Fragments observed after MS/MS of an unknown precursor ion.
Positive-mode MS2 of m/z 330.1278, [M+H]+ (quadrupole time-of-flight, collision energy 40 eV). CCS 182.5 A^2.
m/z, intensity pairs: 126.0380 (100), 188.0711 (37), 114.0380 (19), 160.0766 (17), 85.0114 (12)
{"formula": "C17H19N3O2S", "groups": "amide, lactam, benzene ring, thiazole", "smiles": "Cc1nc(C)c(CNC(=O)c2cccc(N3CCCC3=O)c2)s1"}
